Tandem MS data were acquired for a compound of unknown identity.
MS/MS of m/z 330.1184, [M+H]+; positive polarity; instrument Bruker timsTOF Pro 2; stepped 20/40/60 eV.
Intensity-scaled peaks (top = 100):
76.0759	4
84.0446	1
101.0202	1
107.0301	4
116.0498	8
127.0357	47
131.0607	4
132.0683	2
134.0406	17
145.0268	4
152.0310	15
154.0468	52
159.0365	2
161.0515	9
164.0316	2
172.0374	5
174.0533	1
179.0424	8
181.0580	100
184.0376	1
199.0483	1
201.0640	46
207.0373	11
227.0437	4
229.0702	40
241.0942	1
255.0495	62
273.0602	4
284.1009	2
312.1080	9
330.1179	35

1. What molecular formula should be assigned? C13H14F3N5O2
2. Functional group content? alcohol; urea; benzene ring; trifluoromethyl
3. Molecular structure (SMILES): CC(O)CNC(=O)Nc1cn(-c2ccccc2C(F)(F)F)nn1
4. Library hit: 3-[(2R)-2-hydroxypropyl]-1-{1-[2-(trifluoromethyl)phenyl]-1H-1,2,3-triazol-4-yl}urea
